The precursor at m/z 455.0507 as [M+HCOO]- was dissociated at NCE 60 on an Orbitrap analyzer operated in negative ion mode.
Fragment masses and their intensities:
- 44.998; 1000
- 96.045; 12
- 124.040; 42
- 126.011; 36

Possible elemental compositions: C18H19ClN2O3S2 (-0.2 ppm), C11H10F4N8O3S (-1.9 ppm), C12H16Cl2N6O6 (+4.0 ppm); 136 CHNOPSFCl formulas within 5 ppm. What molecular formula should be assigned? C18H19ClN2O3S2. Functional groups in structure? lactam, sulfone, tertiary amine, benzene ring, piperazine, thiophene, aryl chloride. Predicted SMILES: O=C1CN(CCc2cccs2)C2CS(=O)(=O)CC2N1c1ccc(Cl)cc1.
